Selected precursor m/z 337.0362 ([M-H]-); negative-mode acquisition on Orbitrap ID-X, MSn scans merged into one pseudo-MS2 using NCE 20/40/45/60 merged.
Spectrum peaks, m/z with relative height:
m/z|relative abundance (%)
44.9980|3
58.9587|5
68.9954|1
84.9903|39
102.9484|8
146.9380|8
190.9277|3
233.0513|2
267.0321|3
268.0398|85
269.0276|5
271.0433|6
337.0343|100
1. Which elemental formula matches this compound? C16H10ClF3N2O
2. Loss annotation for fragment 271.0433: CF2O
3. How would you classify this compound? Organoheterocyclic compounds > Quinolines and derivatives > Aminoquinolines and derivatives
4. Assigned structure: FC(F)(F)Oc1ccc(Nc2ccc3cccc(Cl)c3n2)cc1
